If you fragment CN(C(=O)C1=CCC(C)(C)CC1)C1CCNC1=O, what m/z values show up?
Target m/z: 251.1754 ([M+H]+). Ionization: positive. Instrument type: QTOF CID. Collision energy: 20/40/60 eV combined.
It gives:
{peak_mz 251.176, intensity 4, ion C14H23N2O2+ / peak_mz 137.097, intensity 100, ion C9H13O+ / peak_mz 115.088, intensity 2, ion C5H11N2O+ / peak_mz 109.102, intensity 16, ion C8H13+ / peak_mz 81.071, intensity 5, ion C6H9+ / peak_mz 81.034, intensity 5, ion C5H5O+ / peak_mz 79.055, intensity 3, ion C6H7+ / peak_mz 67.055, intensity 5, ion C5H7+}
